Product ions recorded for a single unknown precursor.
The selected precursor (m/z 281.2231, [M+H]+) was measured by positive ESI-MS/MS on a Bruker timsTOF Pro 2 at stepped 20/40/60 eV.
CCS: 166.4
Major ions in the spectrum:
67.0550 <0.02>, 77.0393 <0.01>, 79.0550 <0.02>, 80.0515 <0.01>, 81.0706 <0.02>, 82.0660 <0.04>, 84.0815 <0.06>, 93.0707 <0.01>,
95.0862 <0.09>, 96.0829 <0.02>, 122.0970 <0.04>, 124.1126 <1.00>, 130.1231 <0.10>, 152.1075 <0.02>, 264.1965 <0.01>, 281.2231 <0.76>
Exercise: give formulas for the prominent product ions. 130.1231 C7H16NO+; 124.1126 C8H14N+; 122.0970 C8H12N+; 95.0862 C7H11+; 84.0815 C5H10N+; 82.0660 C5H8N+
Proposed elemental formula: C16H28N2O2
Elucidated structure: CCOC1CCCN(C(=O)C23CCCCC2NCC3)C1
